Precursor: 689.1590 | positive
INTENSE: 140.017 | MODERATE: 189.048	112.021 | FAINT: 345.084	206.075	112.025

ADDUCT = [2M+H]+
FORMULA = C16H16N4OS2
FRAGMENTS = 345.084 C16H17N4OS2+; 206.075 C10H12N3S+; 189.048 C10H9N2S+; 140.017 C6H6NOS+; 112.021 C5H6NS+
SMILES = CC(NC(=O)CCc1cscn1)c1nc(-c2ccncc2)cs1
INSTRUMENT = Bruker timsTOF Pro 2
COLLISION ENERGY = 60 eV
CCS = 262.1
